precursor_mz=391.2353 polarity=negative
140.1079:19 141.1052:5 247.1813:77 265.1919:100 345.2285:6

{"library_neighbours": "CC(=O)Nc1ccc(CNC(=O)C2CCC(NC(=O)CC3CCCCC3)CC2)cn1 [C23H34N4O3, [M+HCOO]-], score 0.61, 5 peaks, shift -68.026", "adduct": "[M+HCOO]-", "formula": "C19H30N4O2", "precursor_ion": "C20H31N4O4-", "smiles": "O=C(CC1CCCCC1)NC1CCC(C(=O)NCc2ncc[nH]2)CC1", "instrument": "Bruker timsTOF Pro 2", "collision_energy": "40 eV", "ccs": "210.3"}
